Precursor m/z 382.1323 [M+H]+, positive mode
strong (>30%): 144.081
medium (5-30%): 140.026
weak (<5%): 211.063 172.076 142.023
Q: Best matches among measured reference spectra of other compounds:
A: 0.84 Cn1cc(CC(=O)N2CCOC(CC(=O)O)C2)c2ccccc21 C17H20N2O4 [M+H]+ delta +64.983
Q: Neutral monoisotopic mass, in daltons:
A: 381.1244
Q: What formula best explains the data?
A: C21H20ClN3O2
Q: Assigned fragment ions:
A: 172.076 C11H10NO+; 144.081 C10H10N+; 140.026 C7H7ClN+
Q: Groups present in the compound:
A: amide; lactam; benzene ring; indole; aryl chloride
Q: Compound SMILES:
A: Cc1ccc2c(CC(=O)NC3CCN(c4ccc(Cl)cc4)C3=O)c[nH]c2c1
Q: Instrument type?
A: Bruker timsTOF Pro 2
Q: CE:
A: 40 eV
Q: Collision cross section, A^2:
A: 195.9
